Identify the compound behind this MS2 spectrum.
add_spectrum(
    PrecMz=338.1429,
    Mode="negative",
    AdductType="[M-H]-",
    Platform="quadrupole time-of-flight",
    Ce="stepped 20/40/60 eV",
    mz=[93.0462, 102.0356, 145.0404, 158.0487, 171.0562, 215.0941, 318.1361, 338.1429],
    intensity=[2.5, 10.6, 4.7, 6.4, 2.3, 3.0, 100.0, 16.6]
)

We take [M-H]-, so the intact neutral weighs 338.1429 + 1.0073 = 339.1502 Da.
There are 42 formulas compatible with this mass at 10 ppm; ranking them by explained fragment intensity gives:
C15H19F2N5O2 -1.5 ppm, 100%
C18H18FN5O +1.9 ppm, 100%
C16H23FN3O2P -3.0 ppm, 100%
Explained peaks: C18H18FN5O ties C15H19F2N5O2. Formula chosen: C18H18FN5O (+1.9 ppm, RDBE 12).
Here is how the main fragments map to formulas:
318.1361 C18H16N5O-, loss of hydrogen fluoride (FH)
215.0941 C11H11N4O-, loss of C7H6FN
145.0404 C8H5N2O-, loss of C10H12FN3
The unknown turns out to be 3-cyano-N-{[(2S,4S)-4-fluoro-1-[(pyrimidin-5-yl)methyl]pyrrolidin-2-yl]methyl}benzamide; its formula is C18H18FN5O and its SMILES is N#Cc1cccc(C(=O)NCC2CC(F)CN2Cc2cncnc2)c1.
